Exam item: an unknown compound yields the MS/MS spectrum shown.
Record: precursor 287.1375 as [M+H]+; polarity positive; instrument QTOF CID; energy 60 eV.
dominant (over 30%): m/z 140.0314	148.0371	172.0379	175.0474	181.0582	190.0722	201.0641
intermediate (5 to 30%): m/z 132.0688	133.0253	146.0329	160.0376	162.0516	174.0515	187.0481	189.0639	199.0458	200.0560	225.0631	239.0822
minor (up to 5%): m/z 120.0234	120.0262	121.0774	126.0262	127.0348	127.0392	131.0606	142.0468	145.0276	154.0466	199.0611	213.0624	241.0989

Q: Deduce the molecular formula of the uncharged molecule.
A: C14H17F3N2O
Q: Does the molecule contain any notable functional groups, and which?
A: amide, aniline nitrogen, benzene ring, trifluoromethyl
Q: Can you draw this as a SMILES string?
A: CN(C)c1ccc(C(F)(F)F)cc1NC(=O)C1CCC1
